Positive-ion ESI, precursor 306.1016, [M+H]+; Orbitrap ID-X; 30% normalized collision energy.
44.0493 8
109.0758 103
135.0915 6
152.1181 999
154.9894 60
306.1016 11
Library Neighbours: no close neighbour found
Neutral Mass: 305.0931
Formula: C15H16ClN3O2
Fragments: 154.9894 C7H4ClO2+; 152.1181 C8H14N3+; 109.0758 C6H9N2+
Smiles: Cn1ncc2c1CCCN(C(=O)c1ccc(Cl)cc1O)C2
